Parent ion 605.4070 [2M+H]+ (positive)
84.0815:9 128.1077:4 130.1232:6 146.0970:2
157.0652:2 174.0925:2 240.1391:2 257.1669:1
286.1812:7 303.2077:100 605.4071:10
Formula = C18H26N2O2
Fragments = 303.2077 C18H27N2O2+; 286.1812 C18H24NO2+; 130.1232 C7H16NO+; 128.1077 C7H14NO+; 84.0815 C5H10N+
Name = 1-(3-ethoxypiperidin-1-yl)-2-(1,2,3,4-tetrahydroisoquinolin-5-yl)ethan-1-one
Smiles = C1Cc2c(cccc2CC(=O)N2CCCC(OCC)C2)CN1
Instrument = Bruker timsTOF Pro 2
Collision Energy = stepped 20/40/60 eV
Ccs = 244.7
